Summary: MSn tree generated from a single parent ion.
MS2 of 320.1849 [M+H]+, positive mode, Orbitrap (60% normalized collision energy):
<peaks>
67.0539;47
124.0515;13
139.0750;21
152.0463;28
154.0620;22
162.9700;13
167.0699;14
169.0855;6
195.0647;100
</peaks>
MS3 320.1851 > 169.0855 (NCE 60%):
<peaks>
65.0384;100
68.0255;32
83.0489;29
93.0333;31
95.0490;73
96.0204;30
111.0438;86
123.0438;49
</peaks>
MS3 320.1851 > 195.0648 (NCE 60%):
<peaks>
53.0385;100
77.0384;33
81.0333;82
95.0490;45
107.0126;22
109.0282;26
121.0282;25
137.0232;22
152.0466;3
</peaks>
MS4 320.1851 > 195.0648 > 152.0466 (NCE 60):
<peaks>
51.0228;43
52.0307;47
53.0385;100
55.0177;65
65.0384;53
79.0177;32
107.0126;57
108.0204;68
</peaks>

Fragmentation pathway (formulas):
C18H26NO4+ -(C9H13NO)-> C9H13O3+
C18H26NO4+ -(C8H15N)-> C10H11O4+ -(C2H3O)-> C8H8O3+
1. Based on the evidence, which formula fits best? C18H25NO4
2. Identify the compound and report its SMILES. COc1cc(C(=O)NCCC2=CCCCC2)cc(OC)c1OC
